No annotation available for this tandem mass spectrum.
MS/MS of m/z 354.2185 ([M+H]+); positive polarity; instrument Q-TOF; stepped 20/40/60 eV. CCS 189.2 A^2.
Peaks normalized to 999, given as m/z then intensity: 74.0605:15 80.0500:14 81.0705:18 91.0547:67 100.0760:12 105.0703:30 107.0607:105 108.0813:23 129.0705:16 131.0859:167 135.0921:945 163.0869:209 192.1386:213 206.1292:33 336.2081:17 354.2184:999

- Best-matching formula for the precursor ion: C21H28N3O2+
- Peak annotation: 192.1386 C12H18NO+; 163.0869 C9H11N2O+; 135.0921 C8H11N2+; 131.0859 C10H11+; 107.0607 C6H7N2+
- What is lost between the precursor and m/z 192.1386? C9H10N2O
- Composition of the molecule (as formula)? C21H27N3O2
- Total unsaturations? 10
- Substructures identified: amide; benzene ring; morpholine; pyrazole
- Output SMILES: c1ccccc1CCC1CN(C(=O)Cc2n[nH]c3c2CCCC3)CCO1
